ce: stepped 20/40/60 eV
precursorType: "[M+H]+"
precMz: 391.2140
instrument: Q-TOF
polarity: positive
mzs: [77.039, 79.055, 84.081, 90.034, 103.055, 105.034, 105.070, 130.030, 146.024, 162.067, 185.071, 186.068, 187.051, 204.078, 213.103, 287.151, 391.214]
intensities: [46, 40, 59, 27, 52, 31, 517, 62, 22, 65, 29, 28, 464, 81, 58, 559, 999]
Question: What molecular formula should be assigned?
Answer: C23H26N4O2
Question: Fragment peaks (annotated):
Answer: 287.151 C15H19N4O2+, 204.078 C10H10N3O2+, 187.051 C10H7N2O2+, 162.067 C8H8N3O+, 105.070 C8H9+
Question: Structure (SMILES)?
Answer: Cc1nnc(-c2ccccc2C(=O)NC2CCN(C(C)c3ccccc3)CC2)o1
